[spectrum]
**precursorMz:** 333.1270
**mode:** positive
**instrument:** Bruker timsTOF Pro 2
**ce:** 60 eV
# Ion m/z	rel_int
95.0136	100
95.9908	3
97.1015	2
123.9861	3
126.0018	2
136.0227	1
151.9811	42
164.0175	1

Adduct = [M+H]+
Formula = C17H20N2O3S
Name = N-{2-[(4-methylcyclohexyl)carbamoyl]thiophen-3-yl}furan-3-carboxamide
Smiles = c1(NC(=O)c2ccoc2)ccsc1C(=O)NC1CCC(C)CC1
